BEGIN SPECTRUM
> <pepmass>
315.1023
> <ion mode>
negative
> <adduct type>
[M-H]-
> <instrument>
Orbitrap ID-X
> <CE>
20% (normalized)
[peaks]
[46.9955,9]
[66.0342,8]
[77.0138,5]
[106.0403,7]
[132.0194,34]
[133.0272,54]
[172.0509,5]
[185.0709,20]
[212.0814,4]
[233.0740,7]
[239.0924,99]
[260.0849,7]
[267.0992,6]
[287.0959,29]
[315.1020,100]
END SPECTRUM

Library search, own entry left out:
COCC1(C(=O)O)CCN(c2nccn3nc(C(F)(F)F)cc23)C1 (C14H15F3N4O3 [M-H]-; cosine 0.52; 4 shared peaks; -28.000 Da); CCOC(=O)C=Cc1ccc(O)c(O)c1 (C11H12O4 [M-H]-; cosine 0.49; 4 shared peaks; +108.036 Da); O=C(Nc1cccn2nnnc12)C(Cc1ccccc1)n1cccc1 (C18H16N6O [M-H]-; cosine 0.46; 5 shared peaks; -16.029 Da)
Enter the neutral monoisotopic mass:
316.1106
Possible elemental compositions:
C11H14F2N6O3 (+0.1 ppm), C13H26ClFOS2 (-0.6 ppm), C16H25ClS2 (+3.0 ppm), C14H16N6OS (-3.3 ppm), C8H21ClN6O3S (+3.6 ppm); 30 CHNOPSFCl formulas within 5 ppm
Formula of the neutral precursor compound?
C14H16N6OS
Peak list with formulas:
267.0992 C13H11N6O-, 212.0814 C10H8N6-, 66.0342 C4H4N-, 46.9955 CH3S-
2D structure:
CSCCC(C(=O)Nc1ccn2nnnc2c1)n1cccc1
